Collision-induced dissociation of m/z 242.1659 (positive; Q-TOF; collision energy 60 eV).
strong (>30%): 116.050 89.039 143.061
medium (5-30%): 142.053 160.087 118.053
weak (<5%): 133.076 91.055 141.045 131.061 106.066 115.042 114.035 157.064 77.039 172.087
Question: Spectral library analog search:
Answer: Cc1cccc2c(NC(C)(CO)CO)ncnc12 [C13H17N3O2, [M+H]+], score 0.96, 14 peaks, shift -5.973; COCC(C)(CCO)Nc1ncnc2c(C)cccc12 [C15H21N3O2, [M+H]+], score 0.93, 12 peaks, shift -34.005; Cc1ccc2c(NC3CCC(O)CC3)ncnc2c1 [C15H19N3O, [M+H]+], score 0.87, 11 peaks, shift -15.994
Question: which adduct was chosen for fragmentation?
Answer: [M+H]+
Question: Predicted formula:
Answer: C15H19N3
Question: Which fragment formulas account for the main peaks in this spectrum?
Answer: 160.087 C9H10N3+, 143.061 C9H7N2+, 142.053 C9H6N2+
Question: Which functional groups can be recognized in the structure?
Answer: benzene ring, pyrimidine
Question: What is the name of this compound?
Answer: N-(2-cyclopropylpropan-2-yl)-8-methylquinazolin-4-amine
Question: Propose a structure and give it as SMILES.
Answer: Cc1cccc2c(NC(C)(C)C3CC3)ncnc12
